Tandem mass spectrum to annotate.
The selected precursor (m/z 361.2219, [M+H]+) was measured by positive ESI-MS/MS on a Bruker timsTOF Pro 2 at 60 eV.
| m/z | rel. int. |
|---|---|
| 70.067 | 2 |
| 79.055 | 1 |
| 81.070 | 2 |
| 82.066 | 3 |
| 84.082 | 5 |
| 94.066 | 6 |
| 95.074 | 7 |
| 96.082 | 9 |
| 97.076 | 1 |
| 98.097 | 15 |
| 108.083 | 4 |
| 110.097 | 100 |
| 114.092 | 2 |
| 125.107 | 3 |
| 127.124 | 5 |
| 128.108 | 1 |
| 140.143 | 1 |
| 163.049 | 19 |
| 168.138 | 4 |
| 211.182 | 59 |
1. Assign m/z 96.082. C6H10N+
2. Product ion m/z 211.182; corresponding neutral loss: C5H5F3N2
3. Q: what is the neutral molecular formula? C17H27F3N4O
4. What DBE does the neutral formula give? 5
5. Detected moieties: amide; tertiary amine; piperidine; imidazole; trifluoromethyl
6. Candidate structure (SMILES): CC(C)(C)C(=O)NCC1CCCN(Cc2nccn2CC(F)(F)F)C1
